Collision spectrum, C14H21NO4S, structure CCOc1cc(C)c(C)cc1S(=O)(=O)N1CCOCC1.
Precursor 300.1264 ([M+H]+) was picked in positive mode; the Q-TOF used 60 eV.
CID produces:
strong (>30%): 77.0387 91.0545
medium (5-30%): 79.0542 93.0693 103.0542 105.0700 119.0494 120.0566 123.0262 141.0373
weak (<5%): 97.0106 107.0496 108.0570 109.0648 121.0646 124.0342
CCS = 163.2
